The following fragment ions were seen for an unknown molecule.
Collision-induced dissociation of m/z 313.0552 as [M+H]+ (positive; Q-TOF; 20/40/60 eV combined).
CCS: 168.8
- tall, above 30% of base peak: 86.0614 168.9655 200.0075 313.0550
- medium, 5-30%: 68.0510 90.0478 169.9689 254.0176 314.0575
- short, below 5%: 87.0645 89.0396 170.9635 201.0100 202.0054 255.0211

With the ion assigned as [M+H]+, the free molecule has mass 313.0552 - 1.0073 = 312.0479.
The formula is C13H17BrN2O2 (+1.9 ppm, RDBE 6).
Observed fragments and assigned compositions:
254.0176 C11H13BrNO+, loss of C2H5NO
200.0075 C8H11BrN+, loss of C5H7NO2
168.9655 C7H6Br+, loss of C6H12N2O2
90.0478 C7H6+, loss of C6H12BrN2O2
89.0396 C7H5+, loss of C6H13BrN2O2
86.0614 C4H8NO+, loss of C9H10BrNO
68.0510 C4H6N+, loss of C9H12BrNO2
Bond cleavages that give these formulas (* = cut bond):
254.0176 *CC(*)C(=O)N(C)Cc1ccc(Br)cc1
200.0075 *N(C)Cc1ccc(Br)cc1
168.9655 *Cc1ccc(Br)cc1
90.0478 *Cc1ccc(*)cc1
Output: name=N-[(4-bromophenyl)methyl]-4-hydroxy-N-methylpyrrolidine-2-carboxamide; formula=C13H17BrN2O2; smiles=CN(Cc1ccc(Br)cc1)C(=O)C1CC(O)CN1
Isomers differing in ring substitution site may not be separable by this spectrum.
